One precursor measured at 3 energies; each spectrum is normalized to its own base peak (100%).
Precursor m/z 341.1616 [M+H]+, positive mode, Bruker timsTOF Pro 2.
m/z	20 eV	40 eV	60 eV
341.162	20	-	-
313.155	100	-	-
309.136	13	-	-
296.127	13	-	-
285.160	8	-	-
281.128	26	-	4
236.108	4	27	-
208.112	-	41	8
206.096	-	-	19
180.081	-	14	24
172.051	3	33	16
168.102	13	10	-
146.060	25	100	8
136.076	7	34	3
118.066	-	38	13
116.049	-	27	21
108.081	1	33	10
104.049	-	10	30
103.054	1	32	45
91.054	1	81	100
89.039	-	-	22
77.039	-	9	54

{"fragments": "309.136 C17H17N4O2+, 172.051 C9H6N3O+, 168.102 C9H14NO2+, 146.060 C9H8NO+, 136.076 C8H10NO+, 118.066 C8H8N+, 116.049 C8H6N+, 108.081 C7H10N+", "formula": "C18H20N4O3", "smiles": "O(C)C(=O)C1CC12CCN(C(=O)c1nn[nH]c1-c1ccccc1)CC2"}
